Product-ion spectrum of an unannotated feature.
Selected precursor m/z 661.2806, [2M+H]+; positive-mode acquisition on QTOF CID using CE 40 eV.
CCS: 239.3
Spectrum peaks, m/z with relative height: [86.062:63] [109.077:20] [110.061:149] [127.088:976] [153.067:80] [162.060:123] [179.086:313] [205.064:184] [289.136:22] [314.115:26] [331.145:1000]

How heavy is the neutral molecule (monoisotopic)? 330.1362. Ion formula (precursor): C26H45N8O8S2+. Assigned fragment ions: 205.064 C7H13N2O3S+, 162.060 C6H12NO2S+, 127.088 C6H11N2O+, 110.061 C6H8NO+, 86.062 C4H8NO+. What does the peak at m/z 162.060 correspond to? C6H12NO2S+. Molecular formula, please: C13H22N4O4S. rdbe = 5. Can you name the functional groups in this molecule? sulfonamide; urea; piperidine. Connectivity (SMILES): CCc1noc(C)c1NC(=O)NC1CCCN(S(C)(=O)=O)C1.
